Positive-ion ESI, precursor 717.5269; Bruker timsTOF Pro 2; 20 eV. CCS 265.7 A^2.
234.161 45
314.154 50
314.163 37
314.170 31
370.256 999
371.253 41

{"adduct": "[2M+Na]+", "formula": "C19H33N5O", "smiles": "CCN1CCCCC1C(=O)N1CCCN(Cc2nccn2CC)CC1", "name": "1-[(1-ethyl-1H-imidazol-2-yl)methyl]-4-(1-ethylpiperidine-2-carbonyl)-1,4-diazepane"}
